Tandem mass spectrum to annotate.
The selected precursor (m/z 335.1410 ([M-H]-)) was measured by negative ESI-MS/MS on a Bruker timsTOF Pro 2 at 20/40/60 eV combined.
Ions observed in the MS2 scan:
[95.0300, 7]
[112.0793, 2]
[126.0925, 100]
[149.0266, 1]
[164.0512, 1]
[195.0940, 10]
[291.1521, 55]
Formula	C17H21FN2O4
Smiles	C1(=O)CCCCCN1CC(=O)NC(C)(C(=O)O)c1ccc(F)cc1
